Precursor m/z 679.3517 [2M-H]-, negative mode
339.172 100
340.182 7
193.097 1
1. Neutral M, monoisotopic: 340.1787
2. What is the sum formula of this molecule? C20H24N2O3
3. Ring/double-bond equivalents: 10
4. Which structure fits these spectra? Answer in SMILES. O=C(NCCCc1ccc(O)cc1)NC1CCOC1c1ccccc1
5. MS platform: Bruker timsTOF Pro 2
6. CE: 20 eV
7. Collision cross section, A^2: 259.8
